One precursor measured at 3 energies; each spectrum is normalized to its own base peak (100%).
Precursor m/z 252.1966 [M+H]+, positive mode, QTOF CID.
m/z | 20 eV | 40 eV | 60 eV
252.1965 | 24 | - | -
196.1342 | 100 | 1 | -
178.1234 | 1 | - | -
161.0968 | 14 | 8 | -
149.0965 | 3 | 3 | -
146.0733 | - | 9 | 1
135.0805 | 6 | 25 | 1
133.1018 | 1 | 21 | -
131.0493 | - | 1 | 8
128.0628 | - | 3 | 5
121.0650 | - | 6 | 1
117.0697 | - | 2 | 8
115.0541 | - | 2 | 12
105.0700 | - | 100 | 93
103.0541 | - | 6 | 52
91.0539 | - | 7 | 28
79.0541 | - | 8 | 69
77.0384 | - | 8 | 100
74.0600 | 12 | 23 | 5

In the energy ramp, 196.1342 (C11H18NO2+) starts as the base peak and 77.0384 (C6H5+) ends as it.
- Which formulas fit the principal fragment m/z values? 196.1342 C11H18NO2+; 161.0968 C11H13O+; 135.0805 C9H11O+; 133.1018 C10H13+; 115.0541 C9H7+; 105.0700 C8H9+; 103.0541 C8H7+; 91.0539 C7H7+
- Determine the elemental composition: C15H25NO2
- Which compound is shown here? 1-(tert-butylamino)-3-(2,6-dimethylphenoxy)propan-2-ol
- Proposed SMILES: Cc1cccc(C)c1OCC(O)CNC(C)(C)C
